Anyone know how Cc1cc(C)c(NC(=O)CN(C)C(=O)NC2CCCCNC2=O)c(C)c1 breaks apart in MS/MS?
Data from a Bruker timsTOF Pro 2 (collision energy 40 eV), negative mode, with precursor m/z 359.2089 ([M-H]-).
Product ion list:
strong (>30%): 134.098 205.135
medium (5-30%): 187.124
weak (<5%): 144.082
CCS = 189.3
